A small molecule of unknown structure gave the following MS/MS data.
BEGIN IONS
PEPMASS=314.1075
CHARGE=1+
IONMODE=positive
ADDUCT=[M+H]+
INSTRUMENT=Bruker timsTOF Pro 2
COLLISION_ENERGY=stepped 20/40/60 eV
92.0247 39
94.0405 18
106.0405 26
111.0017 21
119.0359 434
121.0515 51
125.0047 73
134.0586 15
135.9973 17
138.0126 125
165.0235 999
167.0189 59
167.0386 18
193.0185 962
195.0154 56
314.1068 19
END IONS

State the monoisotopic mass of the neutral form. 313.0997. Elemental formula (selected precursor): C15H16N5OS+. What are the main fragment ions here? 193.0185 C7H5N4OS+; 165.0235 C6H5N4S+; 121.0515 C5H5N4+; 119.0359 C5H3N4+. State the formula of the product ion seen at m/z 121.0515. C5H5N4+. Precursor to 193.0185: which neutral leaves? C8H11N. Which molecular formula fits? C15H15N5OS. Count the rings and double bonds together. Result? 11. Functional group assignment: amide, thioether, benzene ring, imidazole, pyrimidine. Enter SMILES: CCc1cccc(NC(=O)CSc2ncnc3nc[nH]c23)c1.
